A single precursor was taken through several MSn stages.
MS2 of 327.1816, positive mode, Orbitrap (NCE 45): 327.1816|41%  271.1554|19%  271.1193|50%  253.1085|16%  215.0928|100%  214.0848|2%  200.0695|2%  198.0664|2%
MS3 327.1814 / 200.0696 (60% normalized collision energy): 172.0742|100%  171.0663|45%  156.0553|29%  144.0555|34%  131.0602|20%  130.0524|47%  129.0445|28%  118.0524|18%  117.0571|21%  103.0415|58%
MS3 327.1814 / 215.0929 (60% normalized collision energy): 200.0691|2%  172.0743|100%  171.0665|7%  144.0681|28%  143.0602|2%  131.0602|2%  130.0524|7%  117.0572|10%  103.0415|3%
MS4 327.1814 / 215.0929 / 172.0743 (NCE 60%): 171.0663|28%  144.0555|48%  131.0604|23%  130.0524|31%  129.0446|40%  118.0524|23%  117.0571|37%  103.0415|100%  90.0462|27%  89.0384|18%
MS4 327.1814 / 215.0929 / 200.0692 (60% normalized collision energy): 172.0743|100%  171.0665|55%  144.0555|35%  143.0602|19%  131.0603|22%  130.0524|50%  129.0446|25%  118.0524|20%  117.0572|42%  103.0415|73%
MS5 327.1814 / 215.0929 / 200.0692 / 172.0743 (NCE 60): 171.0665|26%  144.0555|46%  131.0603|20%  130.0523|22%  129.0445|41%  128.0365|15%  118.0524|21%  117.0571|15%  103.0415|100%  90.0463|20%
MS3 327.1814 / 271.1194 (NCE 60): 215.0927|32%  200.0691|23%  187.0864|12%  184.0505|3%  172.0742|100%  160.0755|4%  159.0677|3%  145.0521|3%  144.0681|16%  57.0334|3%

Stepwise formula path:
C18H23N4O2+, minus C7H12O gives C11H11N4O+, minus C2H3O gives C9H8N4+
C18H23N4O2+, minus C7H12O gives C11H11N4O+, minus CH3 gives C10H8N4O+, minus CO gives C9H8N4+
C18H23N4O2+, minus C4H8 gives C14H15N4O2+
ADDUCT	[M+H]+
FORMULA	C18H22N4O2
SMILES	O=C(CC)Nc1nn(CC(C)C)c2nc3ccc(OC)cc3cc12
